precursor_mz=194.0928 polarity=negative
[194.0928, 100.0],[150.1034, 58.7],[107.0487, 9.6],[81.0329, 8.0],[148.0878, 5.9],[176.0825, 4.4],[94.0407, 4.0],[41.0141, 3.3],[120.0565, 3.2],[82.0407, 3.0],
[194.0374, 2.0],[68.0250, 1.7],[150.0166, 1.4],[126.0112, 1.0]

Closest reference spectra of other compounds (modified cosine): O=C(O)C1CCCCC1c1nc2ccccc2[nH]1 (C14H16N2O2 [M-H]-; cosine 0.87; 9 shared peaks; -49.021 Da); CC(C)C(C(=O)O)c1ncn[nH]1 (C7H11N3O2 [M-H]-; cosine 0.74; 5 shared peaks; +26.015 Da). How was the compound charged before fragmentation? [M-H]-. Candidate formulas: C9H13N3O2 (-3.6 ppm). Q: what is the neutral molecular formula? C9H13N3O2. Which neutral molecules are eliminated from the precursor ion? CO2 (carbon dioxide) to 150.1034. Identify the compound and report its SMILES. O=C(O)C1CCC(c2ncn[nH]2)CC1. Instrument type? Orbitrap ID-X. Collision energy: stepped or merged NCE 20/45/60.
